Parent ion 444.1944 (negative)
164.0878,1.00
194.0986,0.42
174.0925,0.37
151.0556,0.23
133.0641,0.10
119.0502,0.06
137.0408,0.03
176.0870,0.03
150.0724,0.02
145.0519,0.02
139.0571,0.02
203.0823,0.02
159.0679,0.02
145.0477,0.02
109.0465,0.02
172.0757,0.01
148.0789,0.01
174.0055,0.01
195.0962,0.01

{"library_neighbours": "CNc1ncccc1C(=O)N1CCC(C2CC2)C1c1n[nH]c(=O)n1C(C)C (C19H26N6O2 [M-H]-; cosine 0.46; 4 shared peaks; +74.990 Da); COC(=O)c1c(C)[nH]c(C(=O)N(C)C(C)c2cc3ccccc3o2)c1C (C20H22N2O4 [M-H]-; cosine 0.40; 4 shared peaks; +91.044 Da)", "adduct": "[M+HCOO]-", "candidate_formulas": "C22H26FN3O3 (+0.9 ppm), C18H25N9S (+2.1 ppm), C27H26FNO (-9.1 ppm); 80 CHNOPSFCl formulas within 10 ppm", "formula": "C22H26FN3O3", "fragments": "194.0986 C11H13FNO-, 174.0925 C11H12NO-, 164.0878 C10H11FN-", "smiles": "Cc1cc(C2CN(C(=O)NCc3ccc(OCC4CC4)nc3)CCO2)ccc1F", "instrument": "Bruker timsTOF Pro 2", "collision_energy": "40 eV", "ccs": "227.9"}
